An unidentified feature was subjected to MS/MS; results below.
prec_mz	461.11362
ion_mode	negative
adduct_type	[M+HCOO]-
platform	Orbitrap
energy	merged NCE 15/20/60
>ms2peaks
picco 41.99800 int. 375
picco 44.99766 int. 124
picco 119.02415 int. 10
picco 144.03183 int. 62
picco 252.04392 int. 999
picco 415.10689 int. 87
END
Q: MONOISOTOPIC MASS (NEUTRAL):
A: 416.1154
Q: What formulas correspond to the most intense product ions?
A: 415.10689 C19H19N4O5S-, 252.04392 C10H10N3O3S-, 41.99800 CNO-
Q: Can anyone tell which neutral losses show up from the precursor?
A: CH2O2 (formic acid from the adduct) to 415.10689
Q: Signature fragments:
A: 41.99800 = cyanate
Q: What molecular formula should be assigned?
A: C19H20N4O5S
Q: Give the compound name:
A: 5-[4-(DIMETHYLSULFAMOYL)PHENYL]-N-[(2-METHOXYPHENYL)METHYL]-1,3,4-OXADIAZOLE-2-CARBOXAMIDE
Q: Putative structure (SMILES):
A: COc1ccccc1CNC(=O)c1nnc(-c2ccc(S(=O)(=O)N(C)C)cc2)o1
